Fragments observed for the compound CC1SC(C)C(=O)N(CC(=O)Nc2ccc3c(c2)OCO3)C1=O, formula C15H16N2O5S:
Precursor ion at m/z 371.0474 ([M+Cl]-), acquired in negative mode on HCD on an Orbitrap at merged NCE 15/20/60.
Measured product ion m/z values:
124.0405 <0.18> C6H6NO2-
134.0251 <0.06> C7H4NO2-
138.0559 <0.13> C7H8NO2-
301.0826 <0.20> C15H13N2O5-
335.0705 <1.00> C15H15N2O5S-
371.0476 <0.22>
